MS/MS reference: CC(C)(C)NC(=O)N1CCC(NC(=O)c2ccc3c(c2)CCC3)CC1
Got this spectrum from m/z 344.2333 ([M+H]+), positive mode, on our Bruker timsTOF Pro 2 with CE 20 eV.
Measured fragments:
84.081 25 C5H10N+ | 145.065 808 C10H9O+ | 245.166 999 C15H21N2O+ | 271.145 320 C16H19N2O2+ | 288.171 412 C16H22N3O2+ | 344.234 155 C20H30N3O2+
Collision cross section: 190.9
